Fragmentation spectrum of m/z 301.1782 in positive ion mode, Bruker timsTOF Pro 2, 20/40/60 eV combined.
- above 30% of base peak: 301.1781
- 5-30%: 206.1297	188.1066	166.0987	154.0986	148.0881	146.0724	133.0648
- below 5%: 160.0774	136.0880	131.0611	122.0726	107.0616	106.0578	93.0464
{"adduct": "[M+H]+", "formula": "C15H20N6O", "smiles": "COCc1nc(C)cc(N2CCCC2c2ccc(N)nn2)n1", "name": "6-{1-[2-(methoxymethyl)-6-methylpyrimidin-4-yl]pyrrolidin-2-yl}pyridazin-3-amine"}
